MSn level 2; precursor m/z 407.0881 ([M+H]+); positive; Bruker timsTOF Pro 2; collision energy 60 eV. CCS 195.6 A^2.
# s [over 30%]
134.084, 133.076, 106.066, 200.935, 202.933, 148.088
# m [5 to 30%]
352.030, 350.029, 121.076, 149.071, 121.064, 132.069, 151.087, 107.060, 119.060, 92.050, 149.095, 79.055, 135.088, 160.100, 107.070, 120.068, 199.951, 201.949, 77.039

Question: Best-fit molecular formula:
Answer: C18H20BrFN4O
Question: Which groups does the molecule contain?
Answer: amide; tertiary amine; aniline nitrogen; benzene ring; pyridine; piperazine; aryl fluoride
Question: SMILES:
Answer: CN1CCN(c2ccc(CNC(=O)c3cc(Br)ccc3F)cn2)CC1
